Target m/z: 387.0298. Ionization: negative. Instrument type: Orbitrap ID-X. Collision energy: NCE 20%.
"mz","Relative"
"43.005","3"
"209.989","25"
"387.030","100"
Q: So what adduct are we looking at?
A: [M-H]-
Q: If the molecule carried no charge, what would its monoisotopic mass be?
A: 388.0372
Q: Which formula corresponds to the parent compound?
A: C15H12ClF3N4OS
Q: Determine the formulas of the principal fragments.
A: 209.989 C8H5ClN3S-
Q: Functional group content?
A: urea, piperidine, pyrrolidine, thiophene, pyrimidine, trifluoromethyl, aryl chloride
Q: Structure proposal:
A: O=C(Nc1cnc(-c2ccc(Cl)s2)nc1)N1CC2CC2(C(F)(F)F)C1
